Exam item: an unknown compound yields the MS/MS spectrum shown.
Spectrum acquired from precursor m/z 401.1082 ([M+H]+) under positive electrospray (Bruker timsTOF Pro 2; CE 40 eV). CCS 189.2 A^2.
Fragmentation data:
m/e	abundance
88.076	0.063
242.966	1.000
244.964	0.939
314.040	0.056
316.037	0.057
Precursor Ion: C17H26BrN2O4+
Neutral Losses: C4H9NO (morpholine) to 314.040
Formula: C17H25BrN2O4
Groups: amide; methoxy; tertiary amine; benzene ring; morpholine; aryl bromide
Smiles: COc1cc(Br)c(OC)c(C(=O)NCC(C)(C)N2CCOCC2)c1
